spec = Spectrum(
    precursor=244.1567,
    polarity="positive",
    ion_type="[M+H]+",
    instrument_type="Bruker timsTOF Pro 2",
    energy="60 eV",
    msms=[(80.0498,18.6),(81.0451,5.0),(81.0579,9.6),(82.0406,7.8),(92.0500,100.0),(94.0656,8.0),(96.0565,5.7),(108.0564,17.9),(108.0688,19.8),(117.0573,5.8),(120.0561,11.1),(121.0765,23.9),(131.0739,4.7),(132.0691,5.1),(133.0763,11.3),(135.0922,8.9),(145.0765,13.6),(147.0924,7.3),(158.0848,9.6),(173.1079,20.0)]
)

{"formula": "C13H17N5", "smiles": "Cc1cccc(N2CCC(c3nnc[nH]3)CC2)n1"}
